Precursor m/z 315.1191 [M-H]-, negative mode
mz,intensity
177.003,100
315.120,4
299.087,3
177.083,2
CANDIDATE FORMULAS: C12H15F3N6O (+1.4 ppm), C9H25ClN6S2 (-2.2 ppm), C12H21ClN6S (+8.5 ppm); 52 CHNOPSFCl formulas within 10 ppm
FORMULA: C12H15F3N6O
RDBE: 7
SMILES: Cn1nc(C(C)(C)C)cc1C(=O)Nc1nnc(C(F)(F)F)[nH]1
INSTRUMENT: Bruker timsTOF Pro 2
COLLISION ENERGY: 40 eV
CCS: 174.8
